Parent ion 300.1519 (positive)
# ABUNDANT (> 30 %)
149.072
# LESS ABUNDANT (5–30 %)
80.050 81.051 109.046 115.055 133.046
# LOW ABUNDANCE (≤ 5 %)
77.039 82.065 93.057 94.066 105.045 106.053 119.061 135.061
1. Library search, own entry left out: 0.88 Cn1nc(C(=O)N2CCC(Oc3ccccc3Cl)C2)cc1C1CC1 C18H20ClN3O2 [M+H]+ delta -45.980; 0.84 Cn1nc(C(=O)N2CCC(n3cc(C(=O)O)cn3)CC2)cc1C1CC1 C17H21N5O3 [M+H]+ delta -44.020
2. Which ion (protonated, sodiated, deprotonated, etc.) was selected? [M+H]+
3. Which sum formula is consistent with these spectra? C17H18FN3O
4. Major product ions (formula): 149.072 C8H9N2O+, 133.046 C9H6F+, 109.046 C7H6F+, 105.045 C6H5N2+
5. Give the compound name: 5-cyclopropyl-N-[(1R,2S)-2-(3-fluorophenyl)cyclopropyl]-1-methyl-1H-pyrazole-3-carboxamide
6. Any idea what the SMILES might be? Cn1nc(C(=O)NC2CC2c2cccc(F)c2)cc1C1CC1
7. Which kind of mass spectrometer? Bruker timsTOF Pro 2
8. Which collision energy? 60 eV
